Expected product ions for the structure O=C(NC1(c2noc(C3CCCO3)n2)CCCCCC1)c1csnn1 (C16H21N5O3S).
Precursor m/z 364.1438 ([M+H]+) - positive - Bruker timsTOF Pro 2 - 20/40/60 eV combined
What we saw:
235.144=0.88 (C13H19N2O2+); 224.085=0.65 (C10H14N3OS+); 196.083=0.08; 168.084=0.10; 137.108=1.00 (C8H13N2+); 112.112=0.09 (C7H14N+); 95.086=0.31 (C7H11+); 71.050=0.22 (C4H7O+)
CCS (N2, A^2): 185.3
